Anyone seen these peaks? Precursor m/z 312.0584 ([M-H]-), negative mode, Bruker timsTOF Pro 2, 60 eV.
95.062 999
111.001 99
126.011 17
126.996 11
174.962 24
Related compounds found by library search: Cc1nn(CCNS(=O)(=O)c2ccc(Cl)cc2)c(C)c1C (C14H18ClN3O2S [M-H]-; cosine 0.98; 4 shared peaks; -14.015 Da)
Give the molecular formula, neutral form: C13H16ClN3O2S
Main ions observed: 111.001 C6H4Cl-; 95.062 C5H7N2-
Elucidated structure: Cc1cc(C)n(CCNS(=O)(=O)c2ccc(Cl)cc2)n1
Record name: 4-chloro-N-[2-(3,5-dimethyl-1H-pyrazol-1-yl)ethyl]benzene-1-sulfonamide
